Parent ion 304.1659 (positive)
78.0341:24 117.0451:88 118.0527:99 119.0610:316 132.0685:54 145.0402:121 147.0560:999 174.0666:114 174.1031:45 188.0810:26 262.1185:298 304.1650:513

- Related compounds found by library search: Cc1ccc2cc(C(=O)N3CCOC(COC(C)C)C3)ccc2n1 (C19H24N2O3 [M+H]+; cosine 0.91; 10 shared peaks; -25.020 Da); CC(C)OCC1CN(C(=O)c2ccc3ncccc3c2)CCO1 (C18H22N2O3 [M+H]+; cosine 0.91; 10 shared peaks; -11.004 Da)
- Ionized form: [M+H]+
- Deduce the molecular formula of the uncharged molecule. C16H21N3O3
- Give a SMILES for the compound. O1CCN(C(=O)c2ccc3nccn3c2)CC1COC(C)C
- Instrument: Bruker timsTOF Pro 2
- Collision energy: 40 eV
- Collision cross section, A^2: 175.4
